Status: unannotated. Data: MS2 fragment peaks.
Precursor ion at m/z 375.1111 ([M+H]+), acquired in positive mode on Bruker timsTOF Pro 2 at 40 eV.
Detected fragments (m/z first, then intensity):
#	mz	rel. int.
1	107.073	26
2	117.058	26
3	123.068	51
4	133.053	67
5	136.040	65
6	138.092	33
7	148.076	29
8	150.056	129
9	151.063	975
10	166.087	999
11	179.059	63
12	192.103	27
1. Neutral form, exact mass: 374.1033
2. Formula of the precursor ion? C19H20ClN2O4+
3. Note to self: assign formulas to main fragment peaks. 166.087 C9H12NO2+; 150.056 C8H8NO2+; 138.092 C8H12NO+; 136.040 C7H6NO2+
4. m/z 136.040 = C7H6NO2+
5. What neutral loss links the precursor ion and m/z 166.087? C10H8ClNO2
6. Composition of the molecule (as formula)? C19H19ClN2O4
7. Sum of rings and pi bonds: 11
8. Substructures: amide; lactam; methoxy; benzene ring; aryl chloride
9. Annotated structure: COc1ccc(N2CC(C(=O)Nc3ccc(Cl)cc3)CC2=O)c(OC)c1
10. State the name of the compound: N-(4-chlorophenyl)-1-(2,4-dimethoxyphenyl)-5-oxopyrrolidine-3-carboxamide
